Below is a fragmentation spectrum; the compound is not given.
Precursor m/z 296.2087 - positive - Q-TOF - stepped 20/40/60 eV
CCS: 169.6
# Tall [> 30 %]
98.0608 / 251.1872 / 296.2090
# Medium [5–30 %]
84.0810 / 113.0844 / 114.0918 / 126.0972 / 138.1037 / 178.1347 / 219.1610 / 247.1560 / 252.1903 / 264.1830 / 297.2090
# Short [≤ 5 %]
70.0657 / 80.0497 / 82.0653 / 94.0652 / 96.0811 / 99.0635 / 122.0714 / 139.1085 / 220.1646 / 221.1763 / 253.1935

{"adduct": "[M+H]+", "formula": "C14H25N5O2", "smiles": "COCC1(C(N)=O)CCCN1Cc1n[nH]c(C(C)(C)C)n1"}
